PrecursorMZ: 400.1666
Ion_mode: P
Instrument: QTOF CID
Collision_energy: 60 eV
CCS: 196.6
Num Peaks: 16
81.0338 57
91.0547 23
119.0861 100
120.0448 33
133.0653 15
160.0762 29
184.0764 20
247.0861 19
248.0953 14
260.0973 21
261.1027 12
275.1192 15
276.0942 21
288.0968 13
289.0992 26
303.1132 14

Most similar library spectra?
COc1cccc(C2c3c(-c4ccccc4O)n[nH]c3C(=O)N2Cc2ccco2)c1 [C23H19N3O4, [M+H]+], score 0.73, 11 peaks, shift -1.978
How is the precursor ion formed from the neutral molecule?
[M+H]+
What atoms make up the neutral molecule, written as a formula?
C24H21N3O3
List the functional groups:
lactam, phenol, benzene ring, furan, pyrazole
Resolved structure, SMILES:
CCc1ccc(C2c3c(-c4ccccc4O)n[nH]c3C(=O)N2Cc2ccco2)cc1
Which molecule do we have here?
4-(4-ethylphenyl)-5-[(furan-2-yl)methyl]-3-(2-hydroxyphenyl)-1H,4H,5H,6H-pyrrolo[3,4-c]pyrazol-6-one
